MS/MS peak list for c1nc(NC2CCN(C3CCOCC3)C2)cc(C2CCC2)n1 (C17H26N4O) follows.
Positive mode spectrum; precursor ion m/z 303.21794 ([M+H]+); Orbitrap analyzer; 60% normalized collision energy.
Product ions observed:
#ProductMz,Rel. Int.,annotation
55.05419,26,C4H7+
67.05415,32,C5H7+
70.06505,100,C4H8N+
82.06503,36,C5H8N+
84.08070,27,C5H10N+
110.09641,66,C7H12N+
122.07127,20,C6H8N3+
146.07122,20,C8H8N3+
162.10270,20,C9H12N3+
174.10271,58,C10H12N3+
191.12921,27,C10H15N4+
275.18707,49,C15H23N4O+
